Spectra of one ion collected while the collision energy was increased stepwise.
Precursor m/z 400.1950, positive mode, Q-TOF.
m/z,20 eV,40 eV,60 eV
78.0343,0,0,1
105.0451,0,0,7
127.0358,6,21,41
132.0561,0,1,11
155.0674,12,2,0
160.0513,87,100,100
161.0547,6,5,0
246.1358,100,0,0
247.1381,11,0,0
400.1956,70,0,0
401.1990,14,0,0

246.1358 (C12H16N5O+) rules the low-energy spectrum, and 160.0513 (C8H6N3O+) rules the high-energy one.
Which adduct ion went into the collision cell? [M+H]+. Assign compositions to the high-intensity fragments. 246.1358 C12H16N5O+, 160.0513 C8H6N3O+, 155.0674 C9H9F2+, 132.0561 C7H6N3+, 127.0358 C7H5F2+. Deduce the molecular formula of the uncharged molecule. C21H23F2N5O. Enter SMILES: CCC(c1ccc(F)cc1F)N1CCN(C(=O)c2cnn3ccc(C)nc23)CC1.
